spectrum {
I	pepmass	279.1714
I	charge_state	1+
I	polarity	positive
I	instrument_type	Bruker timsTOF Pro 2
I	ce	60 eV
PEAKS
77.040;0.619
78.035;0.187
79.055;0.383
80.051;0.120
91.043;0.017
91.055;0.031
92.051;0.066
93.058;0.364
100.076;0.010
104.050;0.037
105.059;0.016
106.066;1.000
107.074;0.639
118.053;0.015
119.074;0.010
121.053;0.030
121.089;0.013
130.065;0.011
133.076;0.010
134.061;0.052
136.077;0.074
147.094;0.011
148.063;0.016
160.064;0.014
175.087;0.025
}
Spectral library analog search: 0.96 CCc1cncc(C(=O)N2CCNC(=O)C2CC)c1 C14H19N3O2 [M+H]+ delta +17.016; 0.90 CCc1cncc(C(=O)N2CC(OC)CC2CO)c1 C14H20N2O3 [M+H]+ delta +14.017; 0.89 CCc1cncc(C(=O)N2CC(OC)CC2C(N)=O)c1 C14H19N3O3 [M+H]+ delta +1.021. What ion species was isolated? [M+H]+. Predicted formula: C15H22N2O3. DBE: 6. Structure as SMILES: CCc1cncc(C(=O)N2CC(OC)CC2COC)c1.
